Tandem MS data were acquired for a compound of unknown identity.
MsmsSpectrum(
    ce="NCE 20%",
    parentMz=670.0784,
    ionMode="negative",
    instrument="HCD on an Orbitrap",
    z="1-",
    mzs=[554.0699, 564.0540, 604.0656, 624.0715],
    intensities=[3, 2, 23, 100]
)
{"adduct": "[M+HCOO]-", "neutral_mass": "625.0815", "precursor_ion": "C27H18ClF9N3O5-", "fragments": "624.0715 C26H16ClF9N3O3-; 604.0656 C26H15ClF8N3O3-", "neutral_losses": "CH2O2 (formic acid from the adduct) to 624.0715", "formula": "C26H17ClF9N3O3", "rdbe": "15", "class": "Naphthalenecarboxylic acids and derivatives", "groups": "amide, benzene ring, trifluoromethyl, aryl chloride", "smiles": "O=C(CNC(=O)c1ccc(C2=NOC(c3cc(Cl)cc(C(F)(F)F)c3)(C(F)(F)F)C2)c2ccccc12)NCC(F)(F)F", "name": "Afoxolaner"}
